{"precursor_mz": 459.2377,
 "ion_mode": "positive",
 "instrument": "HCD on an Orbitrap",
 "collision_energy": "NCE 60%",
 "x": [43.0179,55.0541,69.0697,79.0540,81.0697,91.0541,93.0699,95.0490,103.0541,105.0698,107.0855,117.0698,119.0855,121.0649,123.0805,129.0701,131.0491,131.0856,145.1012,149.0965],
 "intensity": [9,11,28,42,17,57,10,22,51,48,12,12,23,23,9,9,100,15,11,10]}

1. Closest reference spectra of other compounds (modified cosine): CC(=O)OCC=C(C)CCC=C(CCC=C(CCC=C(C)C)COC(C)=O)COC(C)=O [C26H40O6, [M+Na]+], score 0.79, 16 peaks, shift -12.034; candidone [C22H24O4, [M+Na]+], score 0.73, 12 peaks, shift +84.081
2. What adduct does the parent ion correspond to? [M+H]+
3. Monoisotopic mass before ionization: 458.2305
4. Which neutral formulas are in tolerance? C26H34O7 (-0.1 ppm), C19H39FN2O5S2 (+4.3 ppm), C22H42Cl2FO2P (+4.5 ppm); 73 CHNOPSFCl formulas within 5 ppm
5. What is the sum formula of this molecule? C26H34O7
6. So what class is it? Fatty acids and conjugates
7. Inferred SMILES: COC1C(OC(=O)C=CC=CC=CC=CC(=O)O)CCC2(CO2)C1C1(C)OC1CC=C(C)C
8. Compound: fumagillin
9. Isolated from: Aspergillus fumigatus, Aspergillus terreus
